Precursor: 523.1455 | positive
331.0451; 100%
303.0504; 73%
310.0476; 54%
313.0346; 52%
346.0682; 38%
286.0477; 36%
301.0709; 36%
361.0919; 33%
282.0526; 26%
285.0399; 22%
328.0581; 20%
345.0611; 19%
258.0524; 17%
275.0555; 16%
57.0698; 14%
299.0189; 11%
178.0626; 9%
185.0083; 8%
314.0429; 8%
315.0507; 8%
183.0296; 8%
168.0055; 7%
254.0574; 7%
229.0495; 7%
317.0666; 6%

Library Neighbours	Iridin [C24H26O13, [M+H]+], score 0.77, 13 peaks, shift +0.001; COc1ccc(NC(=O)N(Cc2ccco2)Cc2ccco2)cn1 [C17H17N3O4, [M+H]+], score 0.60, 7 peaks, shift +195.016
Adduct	[M+H]+
Candidate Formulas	C17H32ClN2O12P (+0.2 ppm), C24H26O13 (+1.7 ppm), C31H20F2N2O4 (-1.7 ppm); 294 CHNOPSFCl formulas within 5 ppm
Formula	C24H26O13
Diagnostic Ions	57.0698 = butyl cation
Smiles	COc1cc(OC)c(-c2coc3cc(OC4OC(CO)C(O)C(O)C4O)c(OC)c(O)c3c2=O)cc1O
Instrument	Orbitrap ID-X
Collision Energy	60% (normalized)
